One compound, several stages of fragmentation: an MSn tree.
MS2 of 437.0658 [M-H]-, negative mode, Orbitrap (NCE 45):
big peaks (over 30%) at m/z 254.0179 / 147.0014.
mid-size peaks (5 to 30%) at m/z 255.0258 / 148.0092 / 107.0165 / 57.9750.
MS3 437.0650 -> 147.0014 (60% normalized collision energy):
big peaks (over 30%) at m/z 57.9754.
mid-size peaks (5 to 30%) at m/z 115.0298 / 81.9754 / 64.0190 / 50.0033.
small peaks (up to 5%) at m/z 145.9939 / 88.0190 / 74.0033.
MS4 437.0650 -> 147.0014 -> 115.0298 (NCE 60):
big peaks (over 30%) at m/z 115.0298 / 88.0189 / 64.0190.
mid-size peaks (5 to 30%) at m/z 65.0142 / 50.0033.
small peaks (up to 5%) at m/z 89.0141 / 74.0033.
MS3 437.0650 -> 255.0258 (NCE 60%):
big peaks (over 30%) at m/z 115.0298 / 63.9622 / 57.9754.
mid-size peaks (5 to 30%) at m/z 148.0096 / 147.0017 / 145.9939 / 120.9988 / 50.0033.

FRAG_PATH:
C19H21N2O4S3- -(C12H18O4S2)-> C7H3N2S- -(S)-> C7H3N2-
C19H21N2O4S3- -(C9H10O2S)-> C10H11N2O2S2-
FORMULA: C19H22N2O4S3
CLASS: Benzenoids > Benzene and substituted derivatives > Sulfanilides
SMILES: CCCS(=O)(=O)c1nc2ccc(NS(=O)(=O)Cc3cc(C)ccc3C)cc2s1
NAME: 1-(2,5-DIMETHYLPHENYL)-N-[2-(PROPANE-1-SULFONYL)-1,3-BENZOTHIAZOL-6-YL]METHANESULFONAMIDE
